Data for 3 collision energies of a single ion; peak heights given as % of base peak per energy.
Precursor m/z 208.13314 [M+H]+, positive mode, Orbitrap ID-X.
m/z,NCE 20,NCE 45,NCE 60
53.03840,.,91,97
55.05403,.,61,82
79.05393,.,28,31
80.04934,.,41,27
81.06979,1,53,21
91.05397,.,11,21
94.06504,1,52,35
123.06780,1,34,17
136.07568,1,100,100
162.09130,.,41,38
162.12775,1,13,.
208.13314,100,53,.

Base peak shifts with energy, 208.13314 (C12H18NO2+) first, then 136.07568 (C8H10NO+) at the top of the ramp.
{"fragments": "162.12775 C11H16N+, 162.09130 C10H12NO+, 136.07568 C8H10NO+, 123.06780 C7H9NO+, 94.06504 C6H8N+, 81.06979 C6H9+, 80.04934 C5H6N+, 55.05403 C4H7+", "formula": "C12H17NO2", "smiles": "Cc1cc(C2CCCCC2)n(O)c(=O)c1", "name": "Ciclopirox"}
